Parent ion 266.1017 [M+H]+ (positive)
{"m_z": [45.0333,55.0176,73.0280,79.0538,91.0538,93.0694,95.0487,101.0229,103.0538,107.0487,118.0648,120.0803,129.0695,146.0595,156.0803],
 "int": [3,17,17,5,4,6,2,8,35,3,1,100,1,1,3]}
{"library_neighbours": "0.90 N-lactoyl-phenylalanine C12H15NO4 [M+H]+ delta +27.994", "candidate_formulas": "C11H17F2NO2S (-1.4 ppm), C7H16N5O4P (+1.6 ppm), C13H15NO5 (-2.3 ppm), C14H16FNOS (+2.9 ppm); 7 CHNOPSFCl formulas within 5 ppm", "formula": "C13H15NO5", "class": "Amino acids, peptides, and analogues", "smiles": "O=C(O)CCC(=O)NC(Cc1ccccc1)C(=O)O", "name": "Succinic acid L-phenylalanine", "instrument": "Orbitrap ID-X", "collision_energy": "NCE 60%"}
